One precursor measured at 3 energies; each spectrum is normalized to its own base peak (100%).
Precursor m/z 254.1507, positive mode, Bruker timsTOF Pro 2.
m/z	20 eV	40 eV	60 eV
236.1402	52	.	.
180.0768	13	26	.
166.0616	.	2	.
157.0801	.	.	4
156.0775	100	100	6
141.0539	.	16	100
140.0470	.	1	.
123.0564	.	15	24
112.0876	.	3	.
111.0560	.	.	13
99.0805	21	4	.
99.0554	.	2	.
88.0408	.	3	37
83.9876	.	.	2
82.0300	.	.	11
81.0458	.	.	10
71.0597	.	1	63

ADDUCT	[M+H]+
FRAGMENTS	236.1402 C12H18N3O2+; 180.0768 C8H10N3O2+; 156.0775 C6H10N3O2+; 123.0564 C6H7N2O+; 111.0560 C5H7N2O+; 99.0805 C6H11O+
FORMULA	C12H19N3O3
SMILES	Cn1cc(NC(=O)CC(C)(C)C)c(=O)n(C)c1=O
